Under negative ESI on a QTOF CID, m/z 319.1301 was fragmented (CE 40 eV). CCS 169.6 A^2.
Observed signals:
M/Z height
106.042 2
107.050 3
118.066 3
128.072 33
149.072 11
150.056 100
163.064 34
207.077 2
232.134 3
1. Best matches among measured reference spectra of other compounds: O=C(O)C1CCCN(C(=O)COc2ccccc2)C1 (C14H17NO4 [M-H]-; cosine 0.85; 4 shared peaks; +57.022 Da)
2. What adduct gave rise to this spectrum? [M-H]-
3. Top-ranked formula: C16H20N2O5
4. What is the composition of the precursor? C16H19N2O5-
5. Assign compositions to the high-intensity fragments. 232.134 C14H18NO2-, 163.064 C9H9NO2-, 150.056 C8H8NO2-, 128.072 C6H10NO2-
6. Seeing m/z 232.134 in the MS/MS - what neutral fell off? C2HNO3
7. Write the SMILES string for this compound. CC1(C(=O)O)CCN(C(=O)COc2ccc(CC(N)=O)cc2)C1
8. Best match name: 1-{2-[4-(carbamoylmethyl)phenoxy]acetyl}-3-methylpyrrolidine-3-carboxylic acid
